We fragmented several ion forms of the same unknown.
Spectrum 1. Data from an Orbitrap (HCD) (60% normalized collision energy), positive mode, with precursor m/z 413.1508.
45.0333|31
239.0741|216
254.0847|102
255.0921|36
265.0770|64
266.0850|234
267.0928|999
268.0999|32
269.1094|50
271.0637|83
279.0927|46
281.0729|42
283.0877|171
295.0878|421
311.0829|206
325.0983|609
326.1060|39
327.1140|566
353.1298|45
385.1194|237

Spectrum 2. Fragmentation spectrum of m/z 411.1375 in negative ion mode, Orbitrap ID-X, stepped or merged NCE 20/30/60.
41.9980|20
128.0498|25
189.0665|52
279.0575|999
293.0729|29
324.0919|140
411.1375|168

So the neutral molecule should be 412.1435 from 413.1508 as [M+H]+, 412.1448 from 411.1375 as [M-H]-.
What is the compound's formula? C22H21FN2O5. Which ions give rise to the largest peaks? from the [M-H]- precursor, 324.0919 C18H13FN2O3-, 279.0575 C16H8FN2O2-. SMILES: CCOC(=O)COc1cc(-c2ccc(F)cc2)nc2ccc(NC(=O)COC)cc12. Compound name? ETHYL 2-{[2-(4-FLUOROPHENYL)-6-(2-METHOXYACETAMIDO)QUINOLIN-4-YL]OXY}ACETATE.
